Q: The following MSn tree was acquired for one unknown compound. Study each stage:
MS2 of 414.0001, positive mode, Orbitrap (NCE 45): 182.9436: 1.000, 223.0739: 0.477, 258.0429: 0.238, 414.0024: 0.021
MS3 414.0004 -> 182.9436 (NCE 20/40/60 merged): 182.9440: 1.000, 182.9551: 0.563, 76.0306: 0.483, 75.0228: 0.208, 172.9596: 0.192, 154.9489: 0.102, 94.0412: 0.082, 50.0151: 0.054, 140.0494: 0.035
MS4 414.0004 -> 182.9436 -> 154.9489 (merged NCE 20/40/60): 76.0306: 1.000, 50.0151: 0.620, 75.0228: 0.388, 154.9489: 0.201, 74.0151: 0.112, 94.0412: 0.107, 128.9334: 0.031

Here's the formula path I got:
C19H14BrClN3O+ -(C12H10ClN3)-> C7H4BrO+ -(CO)-> C6H4Br+
Question: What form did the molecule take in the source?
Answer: [M+H]+
Question: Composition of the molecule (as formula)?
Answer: C19H13BrClN3O
Question: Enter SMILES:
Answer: Cc1c(C#N)c(N)c(C(=O)c2ccc(Br)cc2)n1-c1ccc(Cl)cc1
